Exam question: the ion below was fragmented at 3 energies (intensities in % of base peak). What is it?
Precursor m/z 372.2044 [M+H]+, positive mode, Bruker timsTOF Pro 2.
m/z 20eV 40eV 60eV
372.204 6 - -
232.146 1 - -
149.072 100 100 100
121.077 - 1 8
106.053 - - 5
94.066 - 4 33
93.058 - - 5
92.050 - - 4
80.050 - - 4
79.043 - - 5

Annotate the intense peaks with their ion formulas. 149.072 C8H9N2O+, 94.066 C6H8N+
Determine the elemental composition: C19H25N5O3
Please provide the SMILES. CN(C)c1ccc(C(=O)N2CCCCC2c2nnc(C3CCCO3)o2)cn1
